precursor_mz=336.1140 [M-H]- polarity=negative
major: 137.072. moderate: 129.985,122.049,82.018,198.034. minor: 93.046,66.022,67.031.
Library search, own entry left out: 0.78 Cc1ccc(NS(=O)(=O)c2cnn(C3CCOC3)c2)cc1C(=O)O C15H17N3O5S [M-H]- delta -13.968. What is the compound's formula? C14H19N5O3S. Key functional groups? sulfonamide; pyridine; pyrrolidine; imidazole. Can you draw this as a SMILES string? c1nc(S(=O)(=O)N2CCC(Oc3cccnc3N(C)C)C2)c[nH]1. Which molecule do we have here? 3-{[1-(1H-imidazole-4-sulfonyl)pyrrolidin-3-yl]oxy}-N,N-dimethylpyridin-2-amine. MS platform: Bruker timsTOF Pro 2. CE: 40 eV. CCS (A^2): 178.1.
